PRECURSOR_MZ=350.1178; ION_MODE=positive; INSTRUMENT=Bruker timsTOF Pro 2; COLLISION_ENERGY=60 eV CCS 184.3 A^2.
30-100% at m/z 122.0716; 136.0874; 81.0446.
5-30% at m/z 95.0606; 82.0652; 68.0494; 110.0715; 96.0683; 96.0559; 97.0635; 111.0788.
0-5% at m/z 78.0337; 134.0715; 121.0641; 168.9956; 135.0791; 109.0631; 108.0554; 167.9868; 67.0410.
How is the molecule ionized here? [M+H]+
Which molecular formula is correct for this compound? C16H19N3O4S
Top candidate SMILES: Cn1c(CS(=O)(=O)c2ccc3c(c2)OCCCO3)nnc1C1CC1
